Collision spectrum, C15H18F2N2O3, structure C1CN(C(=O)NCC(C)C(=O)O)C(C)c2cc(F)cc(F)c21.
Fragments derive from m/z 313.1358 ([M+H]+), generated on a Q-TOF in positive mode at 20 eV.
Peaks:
- ABUNDANT (above 30% of base peak): 210.073 / 295.126 / 167.067
- LESS ABUNDANT (5-30%): 313.137 / 168.065 / 184.094 / 228.084 / 86.061 / 239.100
CCS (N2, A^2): 172.2
